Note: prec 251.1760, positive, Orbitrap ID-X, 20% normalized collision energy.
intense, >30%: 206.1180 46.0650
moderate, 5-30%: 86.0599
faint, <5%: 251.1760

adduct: [M+H]+
formula: C14H22N2O2
neutral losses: C2H7N (dimethylamine or ethylamine) to 206.1180
groups: tertiary amine, carbamate, benzene ring
name: rivastigmine
smiles: CCN(C)C(=O)Oc1cccc(C(C)N(C)C)c1
